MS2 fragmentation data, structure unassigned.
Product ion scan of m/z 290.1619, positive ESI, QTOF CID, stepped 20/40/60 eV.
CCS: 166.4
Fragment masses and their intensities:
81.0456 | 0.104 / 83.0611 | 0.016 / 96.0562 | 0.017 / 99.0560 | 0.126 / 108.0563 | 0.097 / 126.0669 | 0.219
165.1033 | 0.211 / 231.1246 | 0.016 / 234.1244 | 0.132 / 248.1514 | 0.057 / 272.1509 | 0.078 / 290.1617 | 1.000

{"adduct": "[M+H]+", "precursor_ion": "C14H20N5O2+", "formula": "C14H19N5O2", "groups": "alcohol, aniline nitrogen, pyrimidine", "smiles": "C1CC(Cc2nnc(C)o2)CC1Nc1nccc(CO)n1"}
